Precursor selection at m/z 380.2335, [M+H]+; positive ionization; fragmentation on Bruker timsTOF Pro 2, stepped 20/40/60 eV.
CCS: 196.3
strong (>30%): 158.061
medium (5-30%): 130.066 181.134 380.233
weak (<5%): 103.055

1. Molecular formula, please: C23H29N3O2
2. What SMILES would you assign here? Cn1ccc2ccc(C(=O)N3CCC(C4CCN(C(=O)C5CC5)CC4)C3)cc21
3. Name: 6-[3-(1-cyclopropanecarbonylpiperidin-4-yl)pyrrolidine-1-carbonyl]-1-methyl-1H-indole
